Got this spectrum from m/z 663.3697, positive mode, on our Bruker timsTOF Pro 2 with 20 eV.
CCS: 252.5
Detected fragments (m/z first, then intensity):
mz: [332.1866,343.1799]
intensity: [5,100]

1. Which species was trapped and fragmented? [2M+Na]+
2. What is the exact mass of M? 320.1900
3. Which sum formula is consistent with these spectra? C18H25FN2O2
